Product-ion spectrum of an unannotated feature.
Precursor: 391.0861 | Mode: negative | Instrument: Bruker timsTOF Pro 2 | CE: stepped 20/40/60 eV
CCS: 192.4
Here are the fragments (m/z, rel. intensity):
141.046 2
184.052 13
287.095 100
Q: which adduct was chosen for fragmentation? [M-H]-
What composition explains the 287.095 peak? C17H11N4O-
What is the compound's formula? C20H16N4O3S
Molecular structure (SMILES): CC(SCc1nc2ccccc2c2nc(=O)c(-c3ccccc3)nn12)C(=O)O
